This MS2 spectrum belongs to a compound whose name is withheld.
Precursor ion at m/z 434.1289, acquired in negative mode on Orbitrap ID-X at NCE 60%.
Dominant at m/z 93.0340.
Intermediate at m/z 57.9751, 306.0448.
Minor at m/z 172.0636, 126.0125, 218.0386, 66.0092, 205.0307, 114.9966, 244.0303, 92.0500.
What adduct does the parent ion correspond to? [M-H]-. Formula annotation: C22H21N5O3S. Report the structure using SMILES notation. Cc1c(C(=O)CSc2n[nH]c(COc3ccccc3)n2)c(=O)n(-c2ccccc2)n1C.
